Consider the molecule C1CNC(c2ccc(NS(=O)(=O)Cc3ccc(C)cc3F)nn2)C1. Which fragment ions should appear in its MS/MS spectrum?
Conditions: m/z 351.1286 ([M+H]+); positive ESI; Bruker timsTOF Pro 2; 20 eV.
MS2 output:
- over 30%: 287.167, 351.129 [C16H20FN4O2S+]
- 5 to 30%: 123.061 [C8H8F+], 165.114, 218.109, 258.141, 270.141
- up to 5%: 70.065 [C4H8N+], 96.056 [C4H6N3+], 148.088, 244.124, 282.071 [C12H13FN3O2S+]
CCS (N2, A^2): 179.7
